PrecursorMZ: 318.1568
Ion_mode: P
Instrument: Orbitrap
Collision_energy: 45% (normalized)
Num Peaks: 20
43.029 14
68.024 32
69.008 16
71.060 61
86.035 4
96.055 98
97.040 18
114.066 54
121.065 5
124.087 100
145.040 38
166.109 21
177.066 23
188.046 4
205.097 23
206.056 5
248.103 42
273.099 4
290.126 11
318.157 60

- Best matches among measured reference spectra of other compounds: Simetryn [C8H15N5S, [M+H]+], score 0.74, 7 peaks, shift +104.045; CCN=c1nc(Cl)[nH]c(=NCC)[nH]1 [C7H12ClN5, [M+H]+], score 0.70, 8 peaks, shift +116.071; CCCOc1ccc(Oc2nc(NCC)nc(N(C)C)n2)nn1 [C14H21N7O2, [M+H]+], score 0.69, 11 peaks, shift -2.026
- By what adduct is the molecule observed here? [M+H]+
- Chemical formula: C15H19N5O3
- Which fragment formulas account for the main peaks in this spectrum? 290.126 C13H16N5O3+; 273.099 C13H13N4O3+; 166.109 C7H12N5+
- Detected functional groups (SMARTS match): ester; methoxy; benzene ring
- Compound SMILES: CCNc1nc(NCC)nc(Oc2ccc(C(=O)OC)cc2)n1
